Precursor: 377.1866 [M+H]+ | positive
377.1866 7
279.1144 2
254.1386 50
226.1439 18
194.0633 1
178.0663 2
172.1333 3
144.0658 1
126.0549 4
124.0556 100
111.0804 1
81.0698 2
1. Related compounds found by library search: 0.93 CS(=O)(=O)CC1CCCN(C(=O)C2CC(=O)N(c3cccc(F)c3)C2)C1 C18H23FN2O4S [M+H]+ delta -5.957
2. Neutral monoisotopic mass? 376.1798
3. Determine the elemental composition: C20H25FN2O4
4. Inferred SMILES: O=C(C1CC(=O)N(c2ccc(F)cc2)C1)N1CCOCC2(CCOCC2)C1
5. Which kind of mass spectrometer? Orbitrap ID-X
6. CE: 30% (normalized)
